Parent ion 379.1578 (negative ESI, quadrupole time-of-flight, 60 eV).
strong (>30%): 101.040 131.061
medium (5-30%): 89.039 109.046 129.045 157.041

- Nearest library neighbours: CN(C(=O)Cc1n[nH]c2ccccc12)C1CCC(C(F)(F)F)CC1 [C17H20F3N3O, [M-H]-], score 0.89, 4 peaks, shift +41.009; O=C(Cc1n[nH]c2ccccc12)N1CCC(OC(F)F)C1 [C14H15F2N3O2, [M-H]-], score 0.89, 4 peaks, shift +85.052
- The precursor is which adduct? [M-H]-
- So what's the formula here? C21H21FN4O2
- Formula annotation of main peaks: 131.061 C8H7N2-, 129.045 C8H5N2-, 101.040 C8H5-
- Functional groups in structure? amide, benzene ring, piperazine, pyrazole, aryl fluoride
- Canonical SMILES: Cc1ccc(C(=O)N2CCN(C(=O)Cc3n[nH]c4ccccc34)CC2)cc1F
